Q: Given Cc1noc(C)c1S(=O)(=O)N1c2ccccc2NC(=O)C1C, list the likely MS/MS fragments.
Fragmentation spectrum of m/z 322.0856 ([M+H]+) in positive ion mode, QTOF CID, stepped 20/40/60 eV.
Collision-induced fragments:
dominant [above 30% of base peak]: 119.061,134.084
intermediate [5-30%]: 133.076,161.072,294.091
minor [below 5%]: 92.050,143.061,147.056,162.023,322.086
